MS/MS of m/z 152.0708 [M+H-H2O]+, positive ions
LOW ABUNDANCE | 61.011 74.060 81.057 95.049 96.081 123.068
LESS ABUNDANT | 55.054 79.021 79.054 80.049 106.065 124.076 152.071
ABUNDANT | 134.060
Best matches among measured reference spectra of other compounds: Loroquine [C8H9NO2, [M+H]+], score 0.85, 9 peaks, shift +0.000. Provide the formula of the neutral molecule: C8H11NO3. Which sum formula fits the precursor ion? C8H10NO2+. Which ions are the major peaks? 134.060 C8H8NO+, 124.076 C7H10NO+, 80.049 C5H6N+. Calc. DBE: 4. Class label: Pyridines and derivatives / Pyridoxines. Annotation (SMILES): Cc1ncc(CO)c(CO)c1O. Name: pyridoxine. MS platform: Orbitrap ID-X. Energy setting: 30% (normalized).
